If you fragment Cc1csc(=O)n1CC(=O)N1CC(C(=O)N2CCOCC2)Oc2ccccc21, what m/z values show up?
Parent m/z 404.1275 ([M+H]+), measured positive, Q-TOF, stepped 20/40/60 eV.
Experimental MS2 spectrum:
73.0107 (13), 100.0219 (57, C4H6NS+), 102.0175 (3), 128.0170 (78, C5H6NOS+), 130.0128 (4), 156.0122 (100, C6H6NO2S+), 158.0089 (5), 404.1269 (9, C19H22N3O5S+)
CCS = 183.3
